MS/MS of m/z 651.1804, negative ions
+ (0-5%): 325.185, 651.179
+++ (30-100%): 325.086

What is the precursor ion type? [2M-H]-. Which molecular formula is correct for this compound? C14H18N2O5S. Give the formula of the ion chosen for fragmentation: C28H35N4O10S2-. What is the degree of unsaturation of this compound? 7. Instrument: Bruker timsTOF Pro 2. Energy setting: 20 eV. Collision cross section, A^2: 253.2.
